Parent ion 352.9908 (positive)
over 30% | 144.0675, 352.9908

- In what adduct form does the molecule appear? [M+H]+
- Monoisotopic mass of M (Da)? 351.9840
- Possible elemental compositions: C15H3F3O7 (+1.2 ppm), C15H10Cl2N2O2S (-1.4 ppm), C23H6Cl2 (-3.2 ppm); 67 CHNOPSFCl formulas within 5 ppm
- what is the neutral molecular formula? C15H10Cl2N2O2S
- Proposed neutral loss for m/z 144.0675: C6H3Cl2O2S
- Putative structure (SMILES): O=S(=O)(Nc1cccc2cccnc12)c1ccc(Cl)c(Cl)c1
- Substance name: 3,4-dichloro-N-(8-quinolinyl)benzenesulfonamide
- Instrument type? Orbitrap ID-X
- Collision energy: NCE 20
